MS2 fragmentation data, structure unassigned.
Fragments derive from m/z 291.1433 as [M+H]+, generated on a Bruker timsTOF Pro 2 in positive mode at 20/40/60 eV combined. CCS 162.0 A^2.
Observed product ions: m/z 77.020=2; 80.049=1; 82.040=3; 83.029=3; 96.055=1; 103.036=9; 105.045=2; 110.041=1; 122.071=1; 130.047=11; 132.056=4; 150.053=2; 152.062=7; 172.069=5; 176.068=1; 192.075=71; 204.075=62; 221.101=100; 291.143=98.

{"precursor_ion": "C12H18F3N4O+", "fragments": "221.101 C8H12F3N4+; 204.075 C8H9F3N3+; 192.075 C7H9F3N3+; 152.062 C7H7FN3+; 103.036 C5H5F2+", "formula": "C12H17F3N4O", "rdbe": "5", "groups": "amide, trifluoromethyl", "smiles": "CC(C)C(=O)NCc1nnc2n1CC(C(F)(F)F)CC2"}
